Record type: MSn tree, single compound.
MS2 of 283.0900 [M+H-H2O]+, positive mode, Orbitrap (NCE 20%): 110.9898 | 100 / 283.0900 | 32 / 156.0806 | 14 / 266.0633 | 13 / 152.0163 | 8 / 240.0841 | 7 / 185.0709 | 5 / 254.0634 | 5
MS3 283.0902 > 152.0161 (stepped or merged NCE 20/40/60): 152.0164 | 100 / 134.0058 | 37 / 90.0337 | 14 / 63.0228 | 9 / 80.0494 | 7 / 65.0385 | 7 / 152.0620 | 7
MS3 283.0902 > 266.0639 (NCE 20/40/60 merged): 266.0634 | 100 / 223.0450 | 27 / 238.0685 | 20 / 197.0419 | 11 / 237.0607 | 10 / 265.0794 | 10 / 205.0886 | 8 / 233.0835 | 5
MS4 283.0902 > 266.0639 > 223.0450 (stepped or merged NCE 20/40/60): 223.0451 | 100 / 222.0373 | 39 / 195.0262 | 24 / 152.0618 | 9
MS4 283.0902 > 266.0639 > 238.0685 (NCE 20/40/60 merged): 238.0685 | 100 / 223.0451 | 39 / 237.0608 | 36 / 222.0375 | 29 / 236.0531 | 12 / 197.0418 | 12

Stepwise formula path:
C16H15N2OS+ -(C9H9N)-> C7H6NOS+
C16H15N2OS+ -(H3N)-> C16H12NOS+ -(C2H3O)-> C14H9NS+
C16H15N2OS+ -(H3N)-> C16H12NOS+ -(CO)-> C15H12NS+
Question: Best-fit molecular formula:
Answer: C16H16N2O2S
Question: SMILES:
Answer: Cn1ccc2cc(C(O)CNC(=O)c3ccsc3)ccc21
